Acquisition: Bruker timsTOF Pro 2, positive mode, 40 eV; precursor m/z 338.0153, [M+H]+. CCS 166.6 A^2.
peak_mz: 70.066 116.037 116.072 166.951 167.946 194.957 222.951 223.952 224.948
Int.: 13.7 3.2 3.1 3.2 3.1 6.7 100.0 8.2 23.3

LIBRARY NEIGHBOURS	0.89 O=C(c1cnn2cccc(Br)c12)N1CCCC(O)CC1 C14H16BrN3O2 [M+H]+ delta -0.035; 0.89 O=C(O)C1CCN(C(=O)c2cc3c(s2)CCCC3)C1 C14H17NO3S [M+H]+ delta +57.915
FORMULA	C13H12BrN3O3
FRAGMENTS	222.951 C8H4BrN2O+, 194.957 C7H4BrN2+, 116.072 C5H10NO2+, 116.037 C7H4N2+, 70.066 C4H8N+
SMILES	O=C(O)C1CCCN1C(=O)c1n[nH]c2ccc(Br)cc12
